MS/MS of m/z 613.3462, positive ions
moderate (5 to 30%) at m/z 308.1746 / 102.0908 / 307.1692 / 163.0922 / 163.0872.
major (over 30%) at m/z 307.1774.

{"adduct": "[2M+H]+", "formula": "C15H22N4O3", "smiles": "CC(NC(=O)NCC1CCCO1)c1ccc(NC(N)=O)cc1", "instrument": "Bruker timsTOF Pro 2", "collision_energy": "20 eV", "ccs": "240.0"}
